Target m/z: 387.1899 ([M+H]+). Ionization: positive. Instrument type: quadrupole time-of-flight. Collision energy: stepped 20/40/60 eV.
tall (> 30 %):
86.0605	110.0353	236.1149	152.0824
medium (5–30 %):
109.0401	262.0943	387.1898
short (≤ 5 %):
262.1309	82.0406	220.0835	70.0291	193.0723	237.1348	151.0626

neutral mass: 386.1815
fragments: 262.0943 C11H12N5O3+; 236.1149 C10H14N5O2+; 220.0835 C9H10N5O2+; 152.0824 C7H10N3O+; 110.0353 C4H4N3O+; 109.0401 C5H5N2O+; 86.0605 C4H8NO+; 82.0406 C3H4N3+
formula: C17H22N8O3
groups: urea, morpholine, pyrazole
smiles: CC(C)n1ccc(NC(=O)N2CCOCC2c2noc(-c3cnn(C)c3)n2)n1
